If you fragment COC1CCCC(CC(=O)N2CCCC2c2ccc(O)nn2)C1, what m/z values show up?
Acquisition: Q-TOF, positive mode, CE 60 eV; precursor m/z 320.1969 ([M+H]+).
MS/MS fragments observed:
mass:95.0863 | height:1000; mass:147.0561 | height:822; mass:149.0718 | height:677; mass:81.0705 | height:662; mass:134.0482 | height:561; mass:79.0547 | height:346; mass:97.0407 | height:269; mass:77.0392 | height:182; mass:93.0702 | height:135; mass:137.0715 | height:100; mass:105.0702 | height:59; mass:70.0655 | height:56; mass:91.0542 | height:55; mass:121.0761 | height:54; mass:104.0503 | height:51; mass:166.0983 | height:36; mass:92.0493 | height:32; mass:123.0558 | height:30; mass:94.0653 | height:26; mass:122.0612 | height:23
CCS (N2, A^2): 178.0
